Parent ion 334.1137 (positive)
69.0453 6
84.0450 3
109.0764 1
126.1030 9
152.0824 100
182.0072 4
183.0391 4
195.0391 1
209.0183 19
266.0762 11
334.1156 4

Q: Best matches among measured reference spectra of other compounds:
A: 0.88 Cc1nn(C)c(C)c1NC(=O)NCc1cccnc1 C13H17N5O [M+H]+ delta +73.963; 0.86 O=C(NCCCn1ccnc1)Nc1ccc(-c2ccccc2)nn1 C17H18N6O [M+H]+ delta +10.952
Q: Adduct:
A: [M+H]+
Q: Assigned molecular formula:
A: C15H16FN5OS
Q: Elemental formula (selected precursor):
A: C15H17FN5OS+
Q: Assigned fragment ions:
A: 266.0762 C12H13FN3OS+; 209.0183 C9H6FN2OS+; 152.0824 C7H10N3O+
Q: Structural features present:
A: urea, benzene ring, imidazole, thiazole, aryl fluoride
Q: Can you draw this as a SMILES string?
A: Cc1cc2sc(NC(=O)NCCCn3ccnc3)nc2cc1F
Q: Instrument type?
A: Bruker timsTOF Pro 2
Q: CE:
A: stepped 20/40/60 eV
Q: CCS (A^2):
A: 184.4
